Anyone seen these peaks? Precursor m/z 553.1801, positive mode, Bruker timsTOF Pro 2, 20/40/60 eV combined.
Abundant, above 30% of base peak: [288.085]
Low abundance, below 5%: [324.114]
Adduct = [2M+Na]+
Neutral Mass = 265.0950
Formula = C13H15NO5
Fragments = 288.085 C13H15NNaO5+
